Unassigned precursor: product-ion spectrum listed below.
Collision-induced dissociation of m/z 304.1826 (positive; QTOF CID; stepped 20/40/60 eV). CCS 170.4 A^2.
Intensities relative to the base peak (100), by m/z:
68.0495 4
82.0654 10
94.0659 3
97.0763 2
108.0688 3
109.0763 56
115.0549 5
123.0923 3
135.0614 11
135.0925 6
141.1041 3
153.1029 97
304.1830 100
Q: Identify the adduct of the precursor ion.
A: [M+H]+
Q: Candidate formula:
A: C17H22FN3O
Q: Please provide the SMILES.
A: c12c(F)cccc1C(NCc1c(C)nn(CCO)c1C)CC2
